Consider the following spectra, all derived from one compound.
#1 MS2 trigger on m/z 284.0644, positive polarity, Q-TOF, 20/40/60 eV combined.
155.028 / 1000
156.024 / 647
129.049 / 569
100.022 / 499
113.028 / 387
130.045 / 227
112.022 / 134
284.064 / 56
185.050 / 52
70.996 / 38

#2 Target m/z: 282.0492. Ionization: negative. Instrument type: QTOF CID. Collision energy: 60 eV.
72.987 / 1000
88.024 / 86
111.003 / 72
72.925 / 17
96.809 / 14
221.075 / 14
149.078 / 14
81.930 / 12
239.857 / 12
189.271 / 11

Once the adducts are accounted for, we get 283.0571 from 284.0644 as [M+H]+, 283.0565 from 282.0492 as [M-H]-.
- What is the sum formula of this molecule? C10H13N5OS2
- Annotate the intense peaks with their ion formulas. from the [M-H]- precursor, 111.003 C4H3N2S-
- Identify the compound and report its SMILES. CCc1nnc(NC(=O)NCc2cnc(C)s2)s1
